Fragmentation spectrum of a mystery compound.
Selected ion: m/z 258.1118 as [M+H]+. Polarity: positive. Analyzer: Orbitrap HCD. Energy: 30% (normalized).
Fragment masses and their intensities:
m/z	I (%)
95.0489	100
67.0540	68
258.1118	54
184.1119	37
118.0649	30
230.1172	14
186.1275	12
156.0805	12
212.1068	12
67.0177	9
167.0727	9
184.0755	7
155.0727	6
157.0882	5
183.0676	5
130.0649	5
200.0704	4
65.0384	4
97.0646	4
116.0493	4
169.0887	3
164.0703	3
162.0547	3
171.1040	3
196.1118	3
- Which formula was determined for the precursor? C15H16NO3+
- What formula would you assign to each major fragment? 184.1119 C13H14N+; 95.0489 C6H7O+; 67.0540 C5H7+
- Mass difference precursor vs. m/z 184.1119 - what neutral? C2H2O3
- Proposed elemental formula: C15H15NO3
- Double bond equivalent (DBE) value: 9
- What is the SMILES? OC(=O)C1CN(C(=O)C2CC23CC3)c2ccccc21
